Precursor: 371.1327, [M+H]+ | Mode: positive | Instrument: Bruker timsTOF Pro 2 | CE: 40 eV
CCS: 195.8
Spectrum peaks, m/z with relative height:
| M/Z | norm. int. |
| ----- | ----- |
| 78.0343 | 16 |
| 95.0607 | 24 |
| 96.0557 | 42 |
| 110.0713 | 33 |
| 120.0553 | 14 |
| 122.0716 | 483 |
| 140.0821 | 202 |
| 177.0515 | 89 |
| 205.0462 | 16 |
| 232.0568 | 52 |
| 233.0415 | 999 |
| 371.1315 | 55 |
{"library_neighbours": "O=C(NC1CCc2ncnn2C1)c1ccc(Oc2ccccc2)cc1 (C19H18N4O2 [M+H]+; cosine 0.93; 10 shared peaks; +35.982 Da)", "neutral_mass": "370.1241", "formula": "C19H16F2N4O2", "fragments": "233.0415 C13H7F2O2+, 232.0568 C13H8F2NO+, 177.0515 C11H7F2+, 122.0716 C6H8N3+, 96.0557 C4H6N3+", "smiles": "O=C(NC1CCc2ncnn2C1)c1ccc(Oc2ccc(F)c(F)c2)cc1"}
